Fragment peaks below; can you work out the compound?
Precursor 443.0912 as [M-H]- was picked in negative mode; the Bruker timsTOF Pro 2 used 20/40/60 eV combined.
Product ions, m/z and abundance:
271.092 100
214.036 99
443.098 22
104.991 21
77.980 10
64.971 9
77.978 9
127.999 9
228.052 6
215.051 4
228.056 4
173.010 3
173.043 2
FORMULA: C19H22F2N2O4S2
SMILES: c1cc(F)ccc1CS(=O)(=O)N1CCN(S(=O)(=O)Cc2ccc(F)cc2)CC1C
NAME: 1,4-bis[(4-fluorophenyl)methanesulfonyl]-2-methylpiperazine
